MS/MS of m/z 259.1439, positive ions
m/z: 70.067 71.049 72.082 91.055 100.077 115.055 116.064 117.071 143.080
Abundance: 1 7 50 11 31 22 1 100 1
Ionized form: [M+H-CH3OH]+
Neutral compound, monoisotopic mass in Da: 290.1630
Possible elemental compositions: C14H24F2N2S (0.0 ppm), C16H22N2O3 (-0.7 ppm), C10H23N6O2P (+2.9 ppm), C12H18N8O (+8.6 ppm); 14 CHNOPSFCl formulas within 10 ppm
Which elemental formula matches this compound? C16H22N2O3
Major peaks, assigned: 117.071 C9H9+; 115.055 C9H7+; 100.077 C5H10NO+; 91.055 C7H7+; 72.082 C4H10N+; 71.049 C4H7O+
Are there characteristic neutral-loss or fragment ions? 91.055 = benzyl/tropylium
Substance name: methyl 3-{[(2,3-dihydro-1H-inden-2-yl)carbamoyl]amino}-2,2-dimethylpropanoate
In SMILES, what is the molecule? COC(=O)C(C)(C)CNC(=O)NC1Cc2ccccc2C1
Instrument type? Bruker timsTOF Pro 2
Which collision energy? 40 eV
Collision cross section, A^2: 158.8
